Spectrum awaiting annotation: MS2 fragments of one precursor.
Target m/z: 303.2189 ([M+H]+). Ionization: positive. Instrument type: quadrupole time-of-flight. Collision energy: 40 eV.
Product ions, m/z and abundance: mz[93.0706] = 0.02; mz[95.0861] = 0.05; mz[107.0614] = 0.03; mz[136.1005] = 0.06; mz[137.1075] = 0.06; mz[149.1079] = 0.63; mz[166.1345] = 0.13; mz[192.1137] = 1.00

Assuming [M+H]+, subtracting the adduct gives 303.2189 - 1.0073 = 302.2116 Da for the neutral.
Accurate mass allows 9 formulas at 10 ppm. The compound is C17H26N4O (+3.2 ppm, 7 rings plus double bonds).
Key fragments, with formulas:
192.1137 C10H14N3O+, loss of C7H13N
166.1345 C9H16N3+, loss of C8H11NO
149.1079 C9H13N2+, loss of C8H14N2O
137.1075 C8H13N2+, loss of C9H14N2O
136.1005 C8H12N2+, loss of C9H15N2O
107.0614 C6H7N2+, loss of C11H20N2O
95.0861 C7H11+, loss of C10H16N4O
Thus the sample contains 3-(dicyclopropylmethyl)-1-(2-{5H,6H,7H,8H-imidazo[1,2-a]pyridin-2-yl}ethyl)urea (C17H26N4O), drawn as O=C(NCCc1cn2c(n1)CCCC2)NC(C1CC1)C1CC1.
